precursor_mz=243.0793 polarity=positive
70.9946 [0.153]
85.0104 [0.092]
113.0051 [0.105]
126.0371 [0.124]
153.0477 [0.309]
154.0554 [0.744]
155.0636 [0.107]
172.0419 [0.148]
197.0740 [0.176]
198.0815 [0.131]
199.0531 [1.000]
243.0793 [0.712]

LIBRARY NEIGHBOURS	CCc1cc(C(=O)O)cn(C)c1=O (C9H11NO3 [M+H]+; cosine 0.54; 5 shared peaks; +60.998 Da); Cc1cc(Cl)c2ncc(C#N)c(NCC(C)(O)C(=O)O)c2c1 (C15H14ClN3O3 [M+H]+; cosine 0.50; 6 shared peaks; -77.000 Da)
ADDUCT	[M+H]+
FORMULA	C10H14N2O3S
FRAGMENTS	199.0531 C8H11N2O2S+, 198.0815 C9H14N2OS+, 197.0740 C9H13N2OS+, 154.0554 C7H10N2S+, 153.0477 C7H9N2S+
NEUTRAL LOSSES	CH2O2 (formic acid (or H2O + CO)) to 197.0740
GROUPS	carboxylic acid, morpholine, thiazole
SMILES	Cc1nc(N2CCOCC2)sc1CC(=O)O
INSTRUMENT	Orbitrap ID-X
COLLISION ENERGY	NCE 45%
